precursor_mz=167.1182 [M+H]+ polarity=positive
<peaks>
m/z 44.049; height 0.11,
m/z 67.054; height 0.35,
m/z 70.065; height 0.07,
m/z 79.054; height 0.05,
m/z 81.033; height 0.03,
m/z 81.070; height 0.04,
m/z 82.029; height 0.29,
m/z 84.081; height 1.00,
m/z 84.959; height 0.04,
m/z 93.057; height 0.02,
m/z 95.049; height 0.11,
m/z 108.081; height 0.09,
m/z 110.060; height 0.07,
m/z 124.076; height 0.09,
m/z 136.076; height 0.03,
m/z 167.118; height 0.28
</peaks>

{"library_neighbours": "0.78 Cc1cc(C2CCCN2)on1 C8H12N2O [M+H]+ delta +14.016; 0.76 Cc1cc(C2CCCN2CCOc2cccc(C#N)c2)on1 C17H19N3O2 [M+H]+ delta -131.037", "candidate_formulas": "C9H14N2O (+1.9 ppm)", "formula": "C9H14N2O", "class": "Amines", "smiles": "Cc1cc(C2CCCN2C)on1", "instrument": "Orbitrap ID-X", "collision_energy": "30% (normalized)"}
